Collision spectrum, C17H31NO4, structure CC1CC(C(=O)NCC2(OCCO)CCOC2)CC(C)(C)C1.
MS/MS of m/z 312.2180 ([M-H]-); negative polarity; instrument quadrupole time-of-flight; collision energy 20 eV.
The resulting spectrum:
ms2 = [(312.2185, 1000), (250.1809, 991), (268.1913, 98), (220.1693, 78), (168.1410, 63)]
CCS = 181.9
